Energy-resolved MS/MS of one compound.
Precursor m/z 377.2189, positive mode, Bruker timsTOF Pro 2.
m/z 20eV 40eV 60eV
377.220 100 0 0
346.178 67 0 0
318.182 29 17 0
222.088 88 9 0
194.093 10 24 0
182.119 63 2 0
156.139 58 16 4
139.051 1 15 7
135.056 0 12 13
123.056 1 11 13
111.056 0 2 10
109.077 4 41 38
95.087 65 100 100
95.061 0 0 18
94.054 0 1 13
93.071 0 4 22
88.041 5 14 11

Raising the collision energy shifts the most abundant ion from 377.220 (C19H29N4O4+) to 95.087 (C7H11+).
What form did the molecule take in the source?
[M+H]+
Can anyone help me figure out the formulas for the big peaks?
346.178 C18H24N3O4+, 318.182 C17H24N3O3+, 222.088 C10H12N3O3+, 194.093 C9H12N3O2+, 182.119 C10H16NO2+, 156.139 C9H18NO+, 139.051 C6H7N2O2+, 135.056 C7H7N2O+
Candidate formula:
C19H28N4O4
2D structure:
CN1C(=O)COC(C(=O)N2CCOCC3(CCCC3)C2)C1c1cnn(C)c1
